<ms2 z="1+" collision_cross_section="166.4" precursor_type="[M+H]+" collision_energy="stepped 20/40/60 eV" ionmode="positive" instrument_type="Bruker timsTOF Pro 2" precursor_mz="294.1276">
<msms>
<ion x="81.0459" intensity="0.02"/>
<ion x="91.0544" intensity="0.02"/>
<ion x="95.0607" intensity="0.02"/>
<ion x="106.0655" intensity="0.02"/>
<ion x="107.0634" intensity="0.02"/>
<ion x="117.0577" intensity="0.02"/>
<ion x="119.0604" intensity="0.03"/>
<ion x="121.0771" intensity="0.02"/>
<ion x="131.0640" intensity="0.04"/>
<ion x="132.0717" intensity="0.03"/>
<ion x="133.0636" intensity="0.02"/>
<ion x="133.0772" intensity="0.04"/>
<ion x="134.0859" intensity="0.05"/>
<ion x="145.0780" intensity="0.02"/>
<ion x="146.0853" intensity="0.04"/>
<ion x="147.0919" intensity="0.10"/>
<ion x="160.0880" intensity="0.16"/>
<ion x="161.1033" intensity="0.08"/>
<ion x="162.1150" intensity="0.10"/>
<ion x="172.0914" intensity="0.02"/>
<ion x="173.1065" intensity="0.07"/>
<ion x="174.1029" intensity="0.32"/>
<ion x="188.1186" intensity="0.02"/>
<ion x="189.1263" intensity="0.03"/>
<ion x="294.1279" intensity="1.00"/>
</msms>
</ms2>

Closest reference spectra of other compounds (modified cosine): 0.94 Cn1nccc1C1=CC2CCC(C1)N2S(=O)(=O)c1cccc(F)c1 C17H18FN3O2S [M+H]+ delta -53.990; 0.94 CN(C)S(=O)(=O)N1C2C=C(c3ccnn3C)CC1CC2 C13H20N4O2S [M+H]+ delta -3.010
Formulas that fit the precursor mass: C14H19N3O2S (+1.8 ppm), C10H19N3O7 (-6.7 ppm), C6H15F4N7O2 (-6.9 ppm), C15H20NO3P (+7.7 ppm); 28 CHNOPSFCl formulas within 10 ppm
Provide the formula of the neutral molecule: C14H19N3O2S
Moieties: sulfonamide; pyrrolidine; pyrazole
Best-matching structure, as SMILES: Cn1nccc1C1=CC2CCC(C1)N2S(=O)(=O)C1CC1
